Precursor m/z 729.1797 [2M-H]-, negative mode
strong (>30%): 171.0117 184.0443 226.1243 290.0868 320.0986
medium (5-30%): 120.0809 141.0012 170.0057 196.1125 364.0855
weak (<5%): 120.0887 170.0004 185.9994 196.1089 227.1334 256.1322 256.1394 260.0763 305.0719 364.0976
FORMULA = C17H19NO6S
FRAGMENTS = 290.0868 C15H16NO3S-, 184.0443 C8H10NO2S-, 171.0117 C7H7O3S-
RDBE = 9
SMILES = COc1cc(S(=O)(=O)N(C)c2cccc(C)c2)cc(C(=O)O)c1OC
NAME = 2,3-dimethoxy-5-[methyl(3-methylphenyl)sulfamoyl]benzoic acid
INSTRUMENT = Bruker timsTOF Pro 2
COLLISION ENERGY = 40 eV
CCS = 250.9
